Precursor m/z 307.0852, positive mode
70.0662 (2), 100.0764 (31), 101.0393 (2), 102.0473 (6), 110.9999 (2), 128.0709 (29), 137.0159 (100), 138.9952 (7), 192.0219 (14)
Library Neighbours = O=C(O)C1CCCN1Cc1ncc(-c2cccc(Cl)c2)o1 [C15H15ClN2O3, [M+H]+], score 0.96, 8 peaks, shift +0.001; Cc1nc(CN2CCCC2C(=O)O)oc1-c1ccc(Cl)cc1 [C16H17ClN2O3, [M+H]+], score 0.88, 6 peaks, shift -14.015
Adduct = [M+H]+
Formula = C15H15ClN2O3
Fragments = 192.0219 C10H7ClNO+; 128.0709 C6H10NO2+; 100.0764 C5H10NO+
Diagnostic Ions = 70.0662 = pyrrolinium (proline/pyrrolidine immonium)
Smiles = O=C(O)C1CCCN1Cc1ncc(-c2ccccc2Cl)o1
Name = 1-{[5-(2-chlorophenyl)-1,3-oxazol-2-yl]methyl}pyrrolidine-2-carboxylic acid
Instrument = Bruker timsTOF Pro 2
Collision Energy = 40 eV
Ccs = 170.1
